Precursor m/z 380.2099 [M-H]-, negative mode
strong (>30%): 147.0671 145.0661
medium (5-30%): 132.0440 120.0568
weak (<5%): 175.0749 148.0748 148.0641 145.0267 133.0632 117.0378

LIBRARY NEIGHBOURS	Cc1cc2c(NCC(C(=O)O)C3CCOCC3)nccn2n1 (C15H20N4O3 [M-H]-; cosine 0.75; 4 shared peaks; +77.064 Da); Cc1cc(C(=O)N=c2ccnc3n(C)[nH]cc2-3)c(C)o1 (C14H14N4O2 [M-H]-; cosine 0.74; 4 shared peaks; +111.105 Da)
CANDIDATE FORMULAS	C16H30F3N5S (-0.6 ppm), C21H27N5O2 (+1.8 ppm), C13H32ClN9S (-4.8 ppm); 35 CHNOPSFCl formulas within 10 ppm
FORMULA	C21H27N5O2
FRAGMENTS	175.0749 C11H11O2-; 147.0671 C7H7N4-; 145.0661 C10H9O-
SMILES	CCOc1ccc(C2(CNc3ccc4nnc(CC)n4n3)CCOCC2)cc1
NAME	N-{[4-(4-ethoxyphenyl)oxan-4-yl]methyl}-3-ethyl-[1,2,4]triazolo[4,3-b]pyridazin-6-amine
INSTRUMENT	Bruker timsTOF Pro 2
COLLISION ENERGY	60 eV
CCS	202.0
